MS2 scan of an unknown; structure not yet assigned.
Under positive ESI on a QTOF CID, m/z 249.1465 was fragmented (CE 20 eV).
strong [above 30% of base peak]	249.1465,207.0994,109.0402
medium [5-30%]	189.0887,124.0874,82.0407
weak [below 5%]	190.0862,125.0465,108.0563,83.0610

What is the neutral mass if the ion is [M+H]+? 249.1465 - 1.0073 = 248.1392 Da.
Accurate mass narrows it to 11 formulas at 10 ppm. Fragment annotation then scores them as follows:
C13H19F3O +1.7 ppm, 68%
C11H16N6O +2.7 ppm, 100%
C9H21N4O2P -4.0 ppm, 69%
C6H16F4N6 +7.9 ppm, 61%
C10H20N2O5 +8.1 ppm, 70%
We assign C11H16N6O, which fits the MS/MS peaks best (+2.7 ppm; RDBE = 7).
What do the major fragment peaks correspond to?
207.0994 C8H11N6O+, loss of propene (C3H6)
189.0887 C8H9N6+, loss of C3H8O
124.0874 C6H10N3+, loss of C5H7N3O
109.0402 C5H5N2O+, loss of C6H12N4
83.0610 C4H7N2+, loss of C7H10N4O
82.0407 C3H4N3+, loss of C8H13N3O
Substructures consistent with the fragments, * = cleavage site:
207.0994 *n1ncnc1CNC(=O)c1ccnn1C
124.0874 *Cc1ncnn1C(C)C
109.0402 *C(=O)c1ccnn1C
83.0610 *c1ccnn1C
Answer: C11H16N6O, CC(C)n1ncnc1CNC(=O)c1ccnn1C
